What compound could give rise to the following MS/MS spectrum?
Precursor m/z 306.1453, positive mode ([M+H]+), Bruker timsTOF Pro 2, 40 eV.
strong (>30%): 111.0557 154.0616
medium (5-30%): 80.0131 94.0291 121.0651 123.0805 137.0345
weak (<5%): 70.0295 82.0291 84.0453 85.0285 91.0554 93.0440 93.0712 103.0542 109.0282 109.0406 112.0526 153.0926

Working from [M+H]+: M = 306.1453 - 1.0073 = 305.1380 Da.
Formula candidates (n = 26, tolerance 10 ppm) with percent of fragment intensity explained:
C15H19N3O4 +1.5 ppm, 100%
C13H24NO5P -3.9 ppm, 99%
C9H20N7O3P +4.9 ppm, 100%
C13H18F3N3O2 +9.5 ppm, 100%
Rather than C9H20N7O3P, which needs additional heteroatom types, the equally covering C15H19N3O4 is selected (+1.5 ppm, RDBE 8).
Sub-formulas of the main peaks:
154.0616 C6H8N3O2+, loss of C9H12O2
137.0345 C6H5N2O2+, loss of C9H15NO2
121.0651 C8H9O+, loss of C7H11N3O3
111.0557 C5H7N2O+, loss of C10H13NO3
80.0131 C4H2NO+, loss of C11H18N2O3
Substructures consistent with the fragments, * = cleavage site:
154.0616 *NC(=O)c1ccc(=O)n(C)n1
137.0345 *C(=O)c1ccc(=O)n(C)n1
121.0651 *CC(*)c1ccc(CC)o1
111.0557 *c1ccc(=O)n(C)n1
Match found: C15H19N3O4 / CCc1ccc(C(COC)NC(=O)c2ccc(=O)n(C)n2)o1
